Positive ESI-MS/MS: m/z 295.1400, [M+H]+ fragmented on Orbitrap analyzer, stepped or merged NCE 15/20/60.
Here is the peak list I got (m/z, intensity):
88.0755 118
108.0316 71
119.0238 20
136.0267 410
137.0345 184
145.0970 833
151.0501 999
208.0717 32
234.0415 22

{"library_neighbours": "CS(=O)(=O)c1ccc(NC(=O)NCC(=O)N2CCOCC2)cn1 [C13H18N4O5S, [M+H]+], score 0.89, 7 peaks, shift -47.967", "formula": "C13H18N4O4", "precursor_ion": "C13H19N4O4+", "groups": "amide; methoxy; urea; pyridine; morpholine", "smiles": "COc1ccc(NC(=O)NCC(=O)N2CCOCC2)cn1"}
